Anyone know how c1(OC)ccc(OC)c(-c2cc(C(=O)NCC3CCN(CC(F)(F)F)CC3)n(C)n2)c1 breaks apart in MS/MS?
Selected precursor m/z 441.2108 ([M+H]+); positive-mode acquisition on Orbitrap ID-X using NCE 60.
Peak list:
68.0494:28;
69.0697:8;
148.0518:9;
164.0680:8;
176.0706:47;
180.0994:55;
187.0503:11;
189.0658:17;
202.0736:60;
204.0892:23;
217.0971:100;
245.0918:54
